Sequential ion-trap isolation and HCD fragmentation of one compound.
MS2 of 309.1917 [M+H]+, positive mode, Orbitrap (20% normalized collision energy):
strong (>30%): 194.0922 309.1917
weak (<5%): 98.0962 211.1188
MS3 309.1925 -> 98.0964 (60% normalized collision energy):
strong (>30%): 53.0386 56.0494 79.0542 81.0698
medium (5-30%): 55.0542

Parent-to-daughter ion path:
C15H25N4O3+ -(C9H13N3O3)-> C6H12N+
formula: C15H24N4O3
smiles: O=C(Nc1cnn(CC2CCCO2)c1)NC1CCC(O)CC1
